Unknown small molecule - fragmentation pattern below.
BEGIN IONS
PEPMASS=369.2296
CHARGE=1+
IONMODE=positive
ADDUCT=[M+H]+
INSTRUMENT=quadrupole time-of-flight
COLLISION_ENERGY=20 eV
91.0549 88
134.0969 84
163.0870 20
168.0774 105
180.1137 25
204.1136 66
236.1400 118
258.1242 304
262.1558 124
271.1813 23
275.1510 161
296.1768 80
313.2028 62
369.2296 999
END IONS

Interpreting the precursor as [M+H]+ gives M = 369.2296 - 1.0073, i.e. 368.2223 Da.
How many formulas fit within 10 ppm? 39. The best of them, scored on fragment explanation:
C13H30ClFN8O +2.2 ppm, 48%
C12H30FN8O2P +2.7 ppm, 67%
C21H28N4O2 +3.0 ppm, 93%
C11H26F2N10O2 +4.1 ppm, 69%
C13H32N6O4S +4.7 ppm, 50%
Scoring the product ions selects C21H28N4O2 (mass error +3.0 ppm, RDBE 10).
Peak-by-peak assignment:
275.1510 C14H19N4O2+, loss of C7H10
262.1558 C14H20N3O2+, loss of C7H9N
258.1242 C14H16N3O2+, loss of C7H13N
236.1400 C12H18N3O2+, loss of C9H11N
168.0774 C7H10N3O2+, loss of C14H19N
Parts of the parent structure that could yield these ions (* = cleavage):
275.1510 *N1CCN(C(=O)c2noc(CC)n2)CC12CCCCC2
262.1558 *CCN(CC1(*)CCCCC1)C(=O)c1noc(CC)n1
236.1400 *N(CC1(*)CCCCC1)C(=O)c1noc(CC)n1
Conclusion: 1-benzyl-4-(5-ethyl-1,2,4-oxadiazole-3-carbonyl)-1,4-diazaspiro[5.5]undecane, C21H28N4O2, CCc1nc(C(=O)N2CCN(Cc3ccccc3)C3(CCCCC3)C2)no1.
